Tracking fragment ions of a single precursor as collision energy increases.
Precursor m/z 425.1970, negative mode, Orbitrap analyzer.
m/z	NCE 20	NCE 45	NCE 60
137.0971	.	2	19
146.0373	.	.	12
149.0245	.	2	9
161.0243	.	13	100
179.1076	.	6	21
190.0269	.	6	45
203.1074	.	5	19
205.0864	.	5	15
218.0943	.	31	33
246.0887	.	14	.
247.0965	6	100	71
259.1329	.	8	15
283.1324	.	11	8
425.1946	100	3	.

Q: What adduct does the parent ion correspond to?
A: [M-H]-
Q: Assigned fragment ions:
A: 247.0965 C14H15O4-; 246.0887 C14H14O4-; 218.0943 C13H14O3-; 205.0864 C12H13O3-; 203.1074 C13H15O2-; 190.0269 C10H6O4-; 179.1076 C11H15O2-; 161.0243 C9H5O3-
Q: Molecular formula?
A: C25H30O6
Q: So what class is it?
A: Phenylpropanoids and polyketides / Isocoumarins and derivatives
Q: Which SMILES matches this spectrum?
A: CCCCCc1cc2cc(O)cc(Oc3c(O)cc(O)cc3CCCCC)c2c(=O)o1
